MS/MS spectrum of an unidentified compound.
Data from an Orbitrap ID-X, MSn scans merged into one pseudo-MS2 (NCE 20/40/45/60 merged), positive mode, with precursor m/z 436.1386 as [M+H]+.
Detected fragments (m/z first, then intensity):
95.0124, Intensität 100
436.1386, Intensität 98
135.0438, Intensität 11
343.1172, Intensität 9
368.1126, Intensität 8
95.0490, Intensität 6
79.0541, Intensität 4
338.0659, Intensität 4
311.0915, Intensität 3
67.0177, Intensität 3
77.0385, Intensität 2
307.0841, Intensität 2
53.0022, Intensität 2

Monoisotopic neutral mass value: 435.1318. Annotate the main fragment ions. 368.1126 C20H18NO6+, 311.0915 C18H15O5+, 135.0438 C8H7O2+, 95.0124 C5H3O2+. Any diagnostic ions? 77.0385 = phenyl. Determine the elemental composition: C24H21NO7. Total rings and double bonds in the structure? 15. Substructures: amide, methoxy, benzene ring, furan. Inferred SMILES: COc1cc(-c2c(NC(=O)c3ccco3)oc3c(C)cccc3c2=O)cc(OC)c1OC.
